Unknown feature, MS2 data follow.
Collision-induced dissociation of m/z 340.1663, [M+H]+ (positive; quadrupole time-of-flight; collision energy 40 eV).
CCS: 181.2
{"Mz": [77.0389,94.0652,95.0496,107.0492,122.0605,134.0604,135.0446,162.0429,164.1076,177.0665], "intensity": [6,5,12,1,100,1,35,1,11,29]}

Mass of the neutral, [M+H]+ basis: 340.1663 - 1.0073 = 339.1590 Da
10 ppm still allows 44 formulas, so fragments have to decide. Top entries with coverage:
C12H21N9OS +0.1 ppm, 100%
C16H22FN3O4 -1.2 ppm, 100%
C19H21N3O3 +2.2 ppm, 100%
C17H26NO4P -2.7 ppm, 100%
Coverage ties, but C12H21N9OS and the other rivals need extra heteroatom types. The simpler C19H21N3O3 is right (+2.2 ppm; RDBE 11).
Going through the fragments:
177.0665 C9H9N2O2+, loss of C10H13NO
164.1076 C10H14NO+, loss of C9H8N2O2
122.0605 C7H8NO+, loss of C12H14N2O2
95.0496 C6H7O+, loss of C13H15N3O2
94.0652 C6H8N+, loss of C13H14N2O3
77.0389 C6H5+, loss of C13H17N3O3; phenyl
Bond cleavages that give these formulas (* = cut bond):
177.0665 *c1nnc(-c2ccccc2OC)o1
164.1076 *CNc1ccccc1OC(C)C
122.0605 *CNc1ccccc1O*
94.0652 *Nc1ccccc1*
Annotation: COc1ccccc1-c1nnc(CNc2ccccc2OC(C)C)o1, C19H21N3O3
